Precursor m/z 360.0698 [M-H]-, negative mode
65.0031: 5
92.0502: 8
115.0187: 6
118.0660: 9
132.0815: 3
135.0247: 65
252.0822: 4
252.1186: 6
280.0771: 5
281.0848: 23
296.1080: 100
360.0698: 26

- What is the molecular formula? C18H16FNO4S
- Main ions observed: 135.0247 C8H4FO-, 115.0187 C8H3O-, 65.0031 C4HO-
- Rings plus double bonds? 11
- Into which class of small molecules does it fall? Phenylpropanoids and polyketides / Stilbenes
- Top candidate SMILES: CC1(C)OC(c2ccc(S(N)(=O)=O)cc2)=C(c2cccc(F)c2)C1=O
- Which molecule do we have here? Polmacoxib
- Instrument: Orbitrap ID-X, MSn scans merged into one pseudo-MS2
- Which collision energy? merged NCE 20/30/40/60
